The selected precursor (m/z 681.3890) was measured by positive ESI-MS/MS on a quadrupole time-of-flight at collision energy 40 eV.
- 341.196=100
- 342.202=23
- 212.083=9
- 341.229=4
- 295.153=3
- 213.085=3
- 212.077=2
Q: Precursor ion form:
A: [2M+H]+
Q: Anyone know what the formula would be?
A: C19H24N4O2
Q: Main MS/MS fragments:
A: 341.196 C19H25N4O2+, 212.083 C12H10N3O+
Q: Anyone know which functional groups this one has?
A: amide; benzene ring; piperidine
Q: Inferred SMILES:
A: CCOC1CCCN(C(=O)c2ccc(-c3nc(C4CC4)n[nH]3)cc2)C1
